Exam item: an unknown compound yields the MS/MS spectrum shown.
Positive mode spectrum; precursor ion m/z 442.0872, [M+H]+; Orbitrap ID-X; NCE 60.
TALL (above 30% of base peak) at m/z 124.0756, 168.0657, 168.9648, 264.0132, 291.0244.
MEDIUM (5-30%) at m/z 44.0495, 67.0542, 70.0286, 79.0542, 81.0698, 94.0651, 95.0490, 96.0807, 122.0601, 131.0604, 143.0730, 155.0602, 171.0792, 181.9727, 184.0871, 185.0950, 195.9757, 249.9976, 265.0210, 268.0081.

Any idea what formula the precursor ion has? C20H21BrN5O2+. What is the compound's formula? C20H20BrN5O2. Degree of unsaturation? 13. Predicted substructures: amide; benzene ring; aryl bromide. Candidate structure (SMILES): O=C(c1noc2c1CCCC2)N1CCn2c(Cc3cccc(Br)c3)nnc2C1.
